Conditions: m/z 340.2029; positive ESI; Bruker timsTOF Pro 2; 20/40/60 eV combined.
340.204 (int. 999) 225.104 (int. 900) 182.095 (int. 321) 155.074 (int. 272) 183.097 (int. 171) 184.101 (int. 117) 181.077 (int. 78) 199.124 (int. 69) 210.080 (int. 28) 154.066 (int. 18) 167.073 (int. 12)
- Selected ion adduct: [M+H]+
- Based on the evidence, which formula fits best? C20H25N3O2
- Formula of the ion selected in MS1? C20H26N3O2+
- Record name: 3-(2-hydroxycyclohexyl)-1-{1-[4-(pyridin-4-yl)phenyl]ethyl}urea
- Structure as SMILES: CC(NC(=O)NC1CCCCC1O)c1ccc(-c2ccncc2)cc1
